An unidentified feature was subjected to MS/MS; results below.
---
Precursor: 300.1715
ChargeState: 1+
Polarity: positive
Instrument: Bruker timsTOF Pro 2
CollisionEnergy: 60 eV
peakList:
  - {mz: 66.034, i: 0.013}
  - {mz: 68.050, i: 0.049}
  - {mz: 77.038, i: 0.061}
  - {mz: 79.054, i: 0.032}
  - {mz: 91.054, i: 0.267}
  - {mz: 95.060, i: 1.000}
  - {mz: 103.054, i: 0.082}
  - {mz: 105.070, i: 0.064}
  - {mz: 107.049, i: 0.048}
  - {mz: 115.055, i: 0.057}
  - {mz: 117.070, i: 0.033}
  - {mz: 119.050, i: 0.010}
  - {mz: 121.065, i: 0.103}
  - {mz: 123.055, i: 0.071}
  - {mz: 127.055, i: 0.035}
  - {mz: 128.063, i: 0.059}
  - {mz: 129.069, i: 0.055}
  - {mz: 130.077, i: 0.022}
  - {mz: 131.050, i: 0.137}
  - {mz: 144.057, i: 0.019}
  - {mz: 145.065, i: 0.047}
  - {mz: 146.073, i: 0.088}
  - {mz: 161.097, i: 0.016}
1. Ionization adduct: [M+H]+
2. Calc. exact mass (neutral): 299.1634
3. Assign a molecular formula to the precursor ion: C17H22N3O2+
4. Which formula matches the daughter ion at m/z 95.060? C5H7N2+
5. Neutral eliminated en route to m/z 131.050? C8H15N3O
6. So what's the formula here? C17H21N3O2
7. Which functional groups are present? amide, methoxy, benzene ring, pyrrolidine, pyrazole
8. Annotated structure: COc1ccccc1C1CCN(C(=O)Cc2cnn(C)c2)C1
